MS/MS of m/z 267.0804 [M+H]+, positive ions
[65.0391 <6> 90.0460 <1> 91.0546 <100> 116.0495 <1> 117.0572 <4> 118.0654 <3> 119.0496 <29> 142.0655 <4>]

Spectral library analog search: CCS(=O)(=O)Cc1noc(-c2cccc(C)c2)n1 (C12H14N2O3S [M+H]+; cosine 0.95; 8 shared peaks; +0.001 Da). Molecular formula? C12H14N2O3S. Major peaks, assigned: 91.0546 C7H7+. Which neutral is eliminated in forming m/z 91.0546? C5H8N2O3S. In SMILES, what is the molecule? CCS(=O)(=O)Cc1noc(-c2ccc(C)cc2)n1. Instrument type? Bruker timsTOF Pro 2. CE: 60 eV. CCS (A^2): 156.9.
